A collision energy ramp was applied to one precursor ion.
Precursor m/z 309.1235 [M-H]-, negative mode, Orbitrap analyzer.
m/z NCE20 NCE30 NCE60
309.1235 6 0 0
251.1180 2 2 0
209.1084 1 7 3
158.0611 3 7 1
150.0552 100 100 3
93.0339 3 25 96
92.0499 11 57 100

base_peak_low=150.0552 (C8H8NO2-); base_peak_high=92.0499 (C6H6N-)
fragments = 150.0552 C8H8NO2-, 93.0339 C6H5O-, 92.0499 C6H6N-
formula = C18H18N2O3
smiles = O=C(COc1ccccc1)NC1CC(=O)N(c2ccccc2)C1
